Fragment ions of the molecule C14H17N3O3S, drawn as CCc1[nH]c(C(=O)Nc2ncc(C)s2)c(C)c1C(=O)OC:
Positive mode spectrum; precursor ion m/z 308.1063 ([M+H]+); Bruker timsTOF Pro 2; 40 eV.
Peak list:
>30%	115.033 / 194.082
5-30%	73.011 / 134.061 / 141.012 / 162.056
<5%	88.022 / 106.066
CCS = 261.9
